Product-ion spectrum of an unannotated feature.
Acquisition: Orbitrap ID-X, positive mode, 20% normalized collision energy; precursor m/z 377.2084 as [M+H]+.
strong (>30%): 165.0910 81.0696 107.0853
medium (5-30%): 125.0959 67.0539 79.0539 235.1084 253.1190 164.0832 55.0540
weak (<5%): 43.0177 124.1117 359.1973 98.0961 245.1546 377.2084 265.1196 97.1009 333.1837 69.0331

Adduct [M+H]+ -> M = 377.2084 - 1.0073 = 376.2011 Da
5 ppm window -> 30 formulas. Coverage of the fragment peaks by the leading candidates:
C19H34FO2PS +2.7 ppm, 98%
C20H28N2O5 +3.5 ppm, 98%
C18H30F2N2O2S +4.0 ppm, 97%
Tied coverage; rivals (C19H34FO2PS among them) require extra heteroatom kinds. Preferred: C20H28N2O5, +3.5 ppm, RDBE 8.
Taking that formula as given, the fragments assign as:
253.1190 C12H17N2O4+, loss of C8H12O
235.1084 C12H15N2O3+, loss of C8H14O2
165.0910 C10H13O2+, loss of C10H16N2O3
164.0832 C10H12O2+, loss of C10H17N2O3
125.0959 C8H13O+, loss of C12H16N2O4
107.0853 C8H11+, loss of C12H18N2O5
81.0696 C6H9+, loss of C14H20N2O5
79.0539 C6H7+, loss of C14H22N2O5
67.0539 C5H7+, loss of C15H22N2O5
Suggested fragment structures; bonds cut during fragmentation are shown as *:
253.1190 *NC(=O)C(=O)NCCc1ccc(OC)c(OC)c1
165.0910 *CCc1ccc(OC)c(OC)c1
164.0832 *CCc1ccc(OC)c(OC)c1
125.0959 *C1CC2(COC(C)C2)C1
Compound: COc1ccc(CCNC(=O)C(=O)NC2CC3(COC(C)C3)C2)cc1OC; Formula: C20H28N2O5
